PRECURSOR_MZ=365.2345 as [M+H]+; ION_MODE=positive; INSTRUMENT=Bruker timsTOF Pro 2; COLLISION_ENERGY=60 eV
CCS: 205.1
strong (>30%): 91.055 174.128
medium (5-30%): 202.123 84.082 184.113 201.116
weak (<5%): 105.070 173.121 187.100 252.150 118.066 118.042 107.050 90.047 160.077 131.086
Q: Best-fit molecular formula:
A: C22H28N4O
Q: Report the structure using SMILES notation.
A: n1cnc2c(c1NCc1ccc(C(=O)N3CCCCC3)cc1)CCCCC2
